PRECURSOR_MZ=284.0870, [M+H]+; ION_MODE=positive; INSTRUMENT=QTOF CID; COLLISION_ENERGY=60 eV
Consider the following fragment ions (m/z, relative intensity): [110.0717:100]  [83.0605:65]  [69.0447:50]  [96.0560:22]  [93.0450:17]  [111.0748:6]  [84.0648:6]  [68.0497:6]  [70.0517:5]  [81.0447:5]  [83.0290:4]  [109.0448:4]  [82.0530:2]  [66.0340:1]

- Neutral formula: C12H14FN3O2S
- Connectivity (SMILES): Cc1ccc(F)cc1S(=O)(=O)N(C)c1cnn(C)c1
